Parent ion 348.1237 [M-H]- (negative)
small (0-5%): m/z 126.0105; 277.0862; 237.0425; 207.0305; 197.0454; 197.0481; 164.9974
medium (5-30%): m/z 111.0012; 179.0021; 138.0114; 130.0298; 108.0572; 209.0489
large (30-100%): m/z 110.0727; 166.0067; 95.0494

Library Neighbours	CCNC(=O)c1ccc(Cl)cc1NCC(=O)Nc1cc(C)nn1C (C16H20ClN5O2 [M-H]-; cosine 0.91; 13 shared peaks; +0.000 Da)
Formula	C16H20ClN5O2
Groups	amide, aniline nitrogen, benzene ring, pyrazole, aryl chloride
Smiles	CCNC(=O)c1cc(Cl)ccc1NCC(=O)Nc1cc(C)nn1C
Instrument	Bruker timsTOF Pro 2
Collision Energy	40 eV
Ccs	186.0
